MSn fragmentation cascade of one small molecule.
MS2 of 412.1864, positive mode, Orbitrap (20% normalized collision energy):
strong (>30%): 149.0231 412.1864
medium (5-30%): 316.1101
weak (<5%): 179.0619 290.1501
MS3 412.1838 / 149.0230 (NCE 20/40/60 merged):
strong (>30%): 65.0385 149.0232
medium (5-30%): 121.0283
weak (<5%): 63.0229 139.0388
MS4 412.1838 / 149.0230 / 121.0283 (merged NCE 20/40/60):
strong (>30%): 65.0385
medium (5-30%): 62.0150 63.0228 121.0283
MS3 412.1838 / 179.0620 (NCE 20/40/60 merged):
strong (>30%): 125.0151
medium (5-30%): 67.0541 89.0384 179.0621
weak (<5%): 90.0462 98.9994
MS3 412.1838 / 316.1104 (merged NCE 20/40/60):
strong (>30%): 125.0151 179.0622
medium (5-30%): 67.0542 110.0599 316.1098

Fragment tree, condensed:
C22H26N3O5+, minus C14H21N3O2 gives C8H5O3+, minus CO gives C7H5O2+
C22H26N3O5+, minus C3H12O3 gives C19H14N3O2+
ADDUCT	[M+H]+
FORMULA	C22H25N3O5
SMILES	C1CC(c2nc(C(=O)N3CCCC3)c(C)o2)CCN1C(=O)c1ccc2c(c1)OCO2
NAME	1-(2H-1,3-BENZODIOXOLE-5-CARBONYL)-4-[5-METHYL-4-(PYRROLIDINE-1-CARBONYL)-1,3-OXAZOL-2-YL]PIPERIDINE
